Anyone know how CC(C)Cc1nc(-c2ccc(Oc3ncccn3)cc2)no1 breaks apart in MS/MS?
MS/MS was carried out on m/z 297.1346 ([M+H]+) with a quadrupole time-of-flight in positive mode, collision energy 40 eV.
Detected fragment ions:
Mass           intensity [%]  label
97.040         5              C4H5N2O+
130.065        7
155.061        28             C10H7N2+
170.072        80
171.058        100            C10H7N2O+
186.068        5
198.067        36
213.078        25             C11H9N4O+
214.063        58
254.081        6              C13H10N4O2+
254.129        47
297.135        10             C16H17N4O2+
CCS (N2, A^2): 181.2
